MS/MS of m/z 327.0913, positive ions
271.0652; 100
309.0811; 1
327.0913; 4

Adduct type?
[M+H]+
Chemical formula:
C16H14N4O2S
Precursor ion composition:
C16H15N4O2S+
Output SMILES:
CCC(=O)Nc1nc2ccc(NC(=O)c3cccnc3)cc2s1
Which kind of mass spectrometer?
Orbitrap ID-X
CE:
30% (normalized)
